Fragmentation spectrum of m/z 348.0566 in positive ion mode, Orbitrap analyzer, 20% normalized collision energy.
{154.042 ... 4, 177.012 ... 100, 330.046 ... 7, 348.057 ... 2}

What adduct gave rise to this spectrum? [M+H]+. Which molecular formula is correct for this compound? C16H14ClN3O2S. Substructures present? amide, alcohol, benzene ring, thiophene, pyrazole, aryl chloride. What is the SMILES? c1n[nH]c(-c2ccsc2)c1C(=O)NCC(O)c1cccc(Cl)c1.
